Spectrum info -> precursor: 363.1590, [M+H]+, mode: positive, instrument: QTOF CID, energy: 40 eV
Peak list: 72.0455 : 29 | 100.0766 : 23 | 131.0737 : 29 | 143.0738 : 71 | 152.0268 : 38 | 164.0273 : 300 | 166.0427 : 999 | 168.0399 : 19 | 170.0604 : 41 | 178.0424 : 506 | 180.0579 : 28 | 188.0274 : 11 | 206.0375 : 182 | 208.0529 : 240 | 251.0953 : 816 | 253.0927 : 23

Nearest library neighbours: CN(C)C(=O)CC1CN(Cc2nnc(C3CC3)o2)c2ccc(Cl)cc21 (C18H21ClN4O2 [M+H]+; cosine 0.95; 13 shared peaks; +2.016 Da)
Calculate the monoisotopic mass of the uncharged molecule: 362.1510
Formula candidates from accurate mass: C18H23ClN4O2 (+2.1 ppm), C14H16F2N10 (-2.8 ppm), C13H29ClFN2O4P (-5.6 ppm), C19H18N6O2 (+7.2 ppm); 87 CHNOPSFCl formulas within 10 ppm
Empirical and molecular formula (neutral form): C18H23ClN4O2
Groups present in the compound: amide; aniline nitrogen; benzene ring; aryl chloride
Putative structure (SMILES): C(C(=O)N(C)C)C1CN(Cc2nnc(C(C)C)o2)c2ccc(Cl)cc21
Which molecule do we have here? 2-(5-chloro-1-{[5-(propan-2-yl)-1,3,4-oxadiazol-2-yl]methyl}-2,3-dihydro-1H-indol-3-yl)-N,N-dimethylacetamide
